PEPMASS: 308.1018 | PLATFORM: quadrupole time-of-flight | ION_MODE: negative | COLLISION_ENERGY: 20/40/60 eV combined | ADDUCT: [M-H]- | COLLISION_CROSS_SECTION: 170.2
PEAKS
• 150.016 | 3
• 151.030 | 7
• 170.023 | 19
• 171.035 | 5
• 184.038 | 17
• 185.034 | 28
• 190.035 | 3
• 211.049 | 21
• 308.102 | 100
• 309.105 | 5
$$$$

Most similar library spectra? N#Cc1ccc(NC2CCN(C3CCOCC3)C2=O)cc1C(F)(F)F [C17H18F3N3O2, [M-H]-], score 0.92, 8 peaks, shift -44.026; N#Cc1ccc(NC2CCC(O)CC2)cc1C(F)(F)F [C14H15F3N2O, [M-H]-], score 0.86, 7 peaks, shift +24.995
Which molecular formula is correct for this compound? C15H14F3N3O
The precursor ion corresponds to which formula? C15H13F3N3O-
Can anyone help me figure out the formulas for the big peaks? 211.049 C10H6F3N2-; 185.034 C8H4F3N2-; 184.038 C9H5F3N-; 170.023 C8H3F3N-; 151.030 C10H3N2-
Which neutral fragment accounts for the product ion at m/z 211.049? C5H7NO
Enter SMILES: N#Cc1ccc(NC2CCN(C3CC3)C2=O)cc1C(F)(F)F
